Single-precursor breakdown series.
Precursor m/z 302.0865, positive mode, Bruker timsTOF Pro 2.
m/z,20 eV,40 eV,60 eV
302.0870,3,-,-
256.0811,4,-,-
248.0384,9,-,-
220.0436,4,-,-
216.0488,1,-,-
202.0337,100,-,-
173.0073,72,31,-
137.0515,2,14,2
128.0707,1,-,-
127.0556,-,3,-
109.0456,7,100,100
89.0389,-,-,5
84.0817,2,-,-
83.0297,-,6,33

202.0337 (C8H9FNO2S+) is most intense at low collision energy but is overtaken by 109.0456 (C7H6F+) at high collision energy.
Which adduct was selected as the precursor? [M+H]+. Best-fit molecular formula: C13H16FNO4S. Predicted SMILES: Cc1cc(S(=O)(=O)N(CC(=O)O)C2CCC2)ccc1F.
